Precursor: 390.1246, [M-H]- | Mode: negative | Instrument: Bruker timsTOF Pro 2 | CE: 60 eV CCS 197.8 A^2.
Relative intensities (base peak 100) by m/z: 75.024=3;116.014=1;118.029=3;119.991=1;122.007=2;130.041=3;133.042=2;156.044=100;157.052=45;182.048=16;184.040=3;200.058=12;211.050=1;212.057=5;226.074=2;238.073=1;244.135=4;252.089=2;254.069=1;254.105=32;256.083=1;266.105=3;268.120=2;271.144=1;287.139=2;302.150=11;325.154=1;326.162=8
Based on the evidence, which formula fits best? C17H21N5O4S
Output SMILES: c1cc2c(cc1C(=O)NC1CC(C)(C)OC1(C)C)S(=O)(=O)Nc1ncnn1-2
